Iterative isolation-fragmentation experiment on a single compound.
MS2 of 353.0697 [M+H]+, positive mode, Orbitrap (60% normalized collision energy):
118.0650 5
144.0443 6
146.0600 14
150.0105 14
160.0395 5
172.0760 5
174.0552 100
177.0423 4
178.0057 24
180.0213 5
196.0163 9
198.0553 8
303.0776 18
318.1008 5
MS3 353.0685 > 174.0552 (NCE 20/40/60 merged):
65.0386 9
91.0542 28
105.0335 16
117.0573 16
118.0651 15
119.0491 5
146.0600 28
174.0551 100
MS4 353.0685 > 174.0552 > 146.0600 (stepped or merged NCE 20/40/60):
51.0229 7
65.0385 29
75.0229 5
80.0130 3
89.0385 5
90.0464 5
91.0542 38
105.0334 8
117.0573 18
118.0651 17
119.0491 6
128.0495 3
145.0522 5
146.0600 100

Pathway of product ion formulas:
C19H14ClN2O3+ -(C9H6ClNO)-> C10H8NO2+ -(CO)-> C9H8NO+
Neutral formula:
C19H13ClN2O3
Suggested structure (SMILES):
Cn1c2c(c3cc(O)ccc31)C(=O)C(Nc1ccc(Cl)cc1)=CC2=O
Exam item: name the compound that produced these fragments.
Antifungal agent 1
